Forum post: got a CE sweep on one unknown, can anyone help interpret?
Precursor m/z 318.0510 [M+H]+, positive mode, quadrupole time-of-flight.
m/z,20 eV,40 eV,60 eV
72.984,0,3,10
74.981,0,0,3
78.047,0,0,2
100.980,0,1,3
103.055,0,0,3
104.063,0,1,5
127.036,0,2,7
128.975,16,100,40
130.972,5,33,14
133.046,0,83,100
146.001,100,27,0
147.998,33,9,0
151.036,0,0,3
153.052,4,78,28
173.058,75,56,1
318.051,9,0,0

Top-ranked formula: C14H11ClF3NO2
Annotated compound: 5-chloro-N-{1-[4-(trifluoromethyl)phenyl]ethyl}furan-2-carboxamide
Any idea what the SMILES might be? CC(NC(=O)c1ccc(Cl)o1)c1ccc(C(F)(F)F)cc1
